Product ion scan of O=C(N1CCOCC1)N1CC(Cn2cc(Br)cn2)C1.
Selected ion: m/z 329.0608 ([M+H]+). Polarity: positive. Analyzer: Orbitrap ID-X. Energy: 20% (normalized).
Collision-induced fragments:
Major [over 30%]: 241.9923 [C8H9BrN3O+] 329.0603 [C12H18BrN4O2+]
Moderate [5 to 30%]: 135.0802 152.1068 [C9H14NO+]
Minor [up to 5%]: 88.0755 [C4H10NO+] 196.0425
